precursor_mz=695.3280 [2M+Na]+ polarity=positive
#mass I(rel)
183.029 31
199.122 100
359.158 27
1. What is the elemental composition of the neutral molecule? C18H20N6O
2. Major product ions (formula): 359.158 C18H20N6NaO+; 199.122 C11H16N2Na+; 183.029 C7H4N4NaO+
3. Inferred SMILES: CN1CCC(NC(=O)Nc2nc3ccccn3n2)C1c1ccccc1
4. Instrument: Bruker timsTOF Pro 2
5. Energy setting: 60 eV
6. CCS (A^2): 267.9
